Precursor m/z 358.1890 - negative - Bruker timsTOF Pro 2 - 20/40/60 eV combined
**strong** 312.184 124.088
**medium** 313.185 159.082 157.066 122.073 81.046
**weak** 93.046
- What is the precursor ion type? [M+HCOO]-
- Which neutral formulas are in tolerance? C9H25ClFN9 (+0.8 ppm), C17H23N5O (+1.7 ppm), C14H24FN5O2 (-1.9 ppm), C15H28N3O2P (-3.6 ppm), C16H27NO5 (+6.0 ppm); 17 CHNOPSFCl formulas within 10 ppm
- Which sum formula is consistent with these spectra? C17H23N5O
- Which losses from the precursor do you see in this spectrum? CH2O2 (formic acid from the adduct) to 312.184
- Best-matching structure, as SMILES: Cc1ccc(CCC(=O)NC2CNCC2n2ccnn2)c(C)c1
- Chemical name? 3-(2,4-dimethylphenyl)-N-[(3R,4S)-4-(1H-1,2,3-triazol-1-yl)pyrrolidin-3-yl]propanamide
